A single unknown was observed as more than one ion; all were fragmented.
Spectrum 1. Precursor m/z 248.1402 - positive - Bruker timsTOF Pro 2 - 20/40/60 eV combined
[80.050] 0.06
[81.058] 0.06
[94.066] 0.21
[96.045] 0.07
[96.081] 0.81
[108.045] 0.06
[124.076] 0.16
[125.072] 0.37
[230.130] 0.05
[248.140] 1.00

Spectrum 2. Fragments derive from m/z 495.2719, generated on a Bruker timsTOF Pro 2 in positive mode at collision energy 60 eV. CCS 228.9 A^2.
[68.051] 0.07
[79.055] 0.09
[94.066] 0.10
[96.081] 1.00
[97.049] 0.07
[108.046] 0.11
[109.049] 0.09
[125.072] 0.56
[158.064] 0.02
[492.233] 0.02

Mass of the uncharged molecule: 247.1329 from 248.1402 as [M+H]+; 247.1323 from 495.2719 as [2M+H]+.
formula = C13H17N3O2
fragments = from the [M+H]+ precursor, 125.072 C6H9N2O+; 124.076 C7H10NO+; 96.081 C6H10N+; 96.045 C5H6NO+; 94.066 C6H8N+
smiles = C12CCC1(C(=O)NCc1cncc(O)c1)CNC2
